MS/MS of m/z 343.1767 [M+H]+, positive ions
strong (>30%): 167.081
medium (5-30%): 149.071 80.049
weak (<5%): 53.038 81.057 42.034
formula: C18H22N4O3
smiles: CC(C)Oc1ccc(NC(=O)c2cc(C3CC3)n(C)n2)cc1C(N)=O
instrument: Orbitrap ID-X
collision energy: 60% (normalized)
